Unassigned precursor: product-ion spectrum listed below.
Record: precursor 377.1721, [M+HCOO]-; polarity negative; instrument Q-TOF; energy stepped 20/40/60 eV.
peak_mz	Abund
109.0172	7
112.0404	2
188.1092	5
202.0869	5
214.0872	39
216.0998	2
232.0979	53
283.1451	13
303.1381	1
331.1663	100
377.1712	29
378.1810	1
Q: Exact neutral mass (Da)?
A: 332.1736
Q: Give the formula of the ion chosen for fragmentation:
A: C19H25N2O6-
Q: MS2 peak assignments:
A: 331.1663 C18H23N2O4-, 283.1451 C17H19N2O2-, 214.0872 C13H12NO2-, 202.0869 C12H12NO2-, 188.1092 C12H14NO-, 109.0172 C5H3NO2-
Q: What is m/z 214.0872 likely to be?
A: C13H12NO2-
Q: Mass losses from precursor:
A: CH2O2 (formic acid from the adduct) to 331.1663
Q: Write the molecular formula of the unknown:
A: C18H24N2O4
Q: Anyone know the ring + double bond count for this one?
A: 8
Q: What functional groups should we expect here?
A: amide, lactam, alcohol, benzene ring, pyrrolidine
Q: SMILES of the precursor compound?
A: CC(c1ccccc1)N1CC(C(=O)N2CC(O)CC2CO)CC1=O
